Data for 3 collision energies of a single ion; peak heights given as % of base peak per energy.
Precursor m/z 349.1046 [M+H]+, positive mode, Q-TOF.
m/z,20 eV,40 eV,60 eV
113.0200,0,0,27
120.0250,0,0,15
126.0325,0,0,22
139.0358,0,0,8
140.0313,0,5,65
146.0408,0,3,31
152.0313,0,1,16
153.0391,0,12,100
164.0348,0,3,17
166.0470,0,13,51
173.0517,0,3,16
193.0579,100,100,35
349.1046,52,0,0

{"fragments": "193.0579 C10H7F2N2+; 173.0517 C10H6FN2+; 146.0408 C9H5FN+; 113.0200 C6H3F2+", "formula": "C15H14F2N6S", "name": "5-({[1-(2,4-difluorophenyl)-1H-pyrazol-3-yl]methyl}sulfanyl)-4-(prop-2-en-1-yl)-4H-1,2,4-triazol-3-amine", "smiles": "C=CCn1c(N)nnc1SCc1ccn(-c2ccc(F)cc2F)n1"}
